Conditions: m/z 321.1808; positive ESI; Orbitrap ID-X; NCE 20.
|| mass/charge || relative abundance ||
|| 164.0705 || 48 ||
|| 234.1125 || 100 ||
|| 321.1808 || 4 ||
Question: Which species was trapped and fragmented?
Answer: [M+H]+
Question: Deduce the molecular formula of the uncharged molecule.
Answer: C17H24N2O4
Question: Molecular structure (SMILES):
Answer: CC(C)C(=O)NCC(c1ccc2c(c1)OCO2)N1CCOCC1
